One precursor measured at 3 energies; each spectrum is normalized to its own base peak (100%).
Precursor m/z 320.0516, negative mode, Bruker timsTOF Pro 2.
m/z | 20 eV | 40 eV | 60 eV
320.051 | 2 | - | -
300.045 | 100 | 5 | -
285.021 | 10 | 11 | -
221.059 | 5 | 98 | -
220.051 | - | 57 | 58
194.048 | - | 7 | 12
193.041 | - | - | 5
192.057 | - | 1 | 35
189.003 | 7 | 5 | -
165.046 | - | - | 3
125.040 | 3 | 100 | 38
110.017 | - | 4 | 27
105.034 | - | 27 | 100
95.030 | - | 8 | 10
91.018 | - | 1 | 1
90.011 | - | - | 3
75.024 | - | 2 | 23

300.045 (C14H10N3O3S-) dominates at low energy and 105.034 (C7H5O-) at high energy.
- Adduct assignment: [M-H]-
- Fragmentation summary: 300.045 C14H10N3O3S-; 285.021 C13H7N3O3S-; 125.040 C7H6FO-; 105.034 C7H5O-; 95.030 C6H4F-; 75.024 C6H3-
- Which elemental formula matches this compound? C14H12FN3O3S
- Structural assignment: c1(S(=O)(=O)Nc2cccc3[nH]cnc23)ccc(OC)cc1F
